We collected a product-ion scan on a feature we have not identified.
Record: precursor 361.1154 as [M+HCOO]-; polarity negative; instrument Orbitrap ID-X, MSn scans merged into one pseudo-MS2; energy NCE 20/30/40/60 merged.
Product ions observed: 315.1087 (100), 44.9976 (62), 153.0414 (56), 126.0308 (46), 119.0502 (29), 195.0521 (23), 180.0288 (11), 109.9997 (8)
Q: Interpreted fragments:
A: 315.1087 C15H15N4O4-; 153.0414 C5H5N4O2-; 126.0308 C4H4N3O2-
Q: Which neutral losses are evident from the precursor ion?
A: CH2O2 (formic acid from the adduct) to 315.1087
Q: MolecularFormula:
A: C15H16N4O4
Q: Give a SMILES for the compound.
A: C(C)(=O)c1ccc(C(=O)NCc2nc(OC)nc(OC)n2)cc1
